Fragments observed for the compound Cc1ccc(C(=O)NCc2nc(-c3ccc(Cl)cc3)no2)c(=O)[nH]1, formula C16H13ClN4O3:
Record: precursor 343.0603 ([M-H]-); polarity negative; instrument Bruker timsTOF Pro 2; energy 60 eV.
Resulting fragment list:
strong (>30%): 133.0408 [C7H5N2O-] 108.0455 [C6H6NO-]
medium (5-30%): 90.0235 151.0499 [C7H7N2O2-]
weak (<5%): 66.0351 [C4H4N-] 163.0594
